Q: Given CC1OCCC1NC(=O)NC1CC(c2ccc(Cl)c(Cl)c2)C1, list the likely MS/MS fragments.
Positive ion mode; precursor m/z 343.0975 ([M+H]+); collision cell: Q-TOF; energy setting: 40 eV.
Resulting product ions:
- 67.0554; 0.027
- 72.0816; 0.204
- 84.0815; 1.000
- 85.0655; 0.304
- 102.0919; 0.749
- 127.0547; 0.078
- 128.0623; 0.136
- 129.0702; 0.374
- 158.9767; 0.151
- 163.0316; 0.224
- 164.0391; 0.650
- 199.0080; 0.182
CCS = 187.8
